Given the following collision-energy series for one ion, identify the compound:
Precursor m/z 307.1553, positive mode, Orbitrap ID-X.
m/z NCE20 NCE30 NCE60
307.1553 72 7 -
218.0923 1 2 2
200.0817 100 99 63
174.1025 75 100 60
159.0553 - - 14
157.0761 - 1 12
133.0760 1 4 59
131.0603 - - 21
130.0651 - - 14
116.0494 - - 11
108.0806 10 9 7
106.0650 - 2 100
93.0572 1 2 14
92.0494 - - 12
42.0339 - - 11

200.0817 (C11H10N3O+) dominates at low energy and 106.0650 (C7H8N+) at high energy.
1. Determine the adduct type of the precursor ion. [M+H]+
2. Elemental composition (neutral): C18H18N4O
3. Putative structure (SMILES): Cc1ccc(NC(=O)Nc2cc(C)nn2-c2ccccc2)cc1
